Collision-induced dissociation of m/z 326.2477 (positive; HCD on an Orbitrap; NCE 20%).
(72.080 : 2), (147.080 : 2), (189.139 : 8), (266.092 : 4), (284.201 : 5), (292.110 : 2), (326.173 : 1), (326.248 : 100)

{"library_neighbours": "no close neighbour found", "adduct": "[M+H]+", "formula": "C22H31NO", "class": "Benzene and substituted derivatives / Diphenylmethanes", "smiles": "Cc1ccc(O)c(C(CCN(C(C)C)C(C)C)c2ccccc2)c1", "name": "tolterodine"}
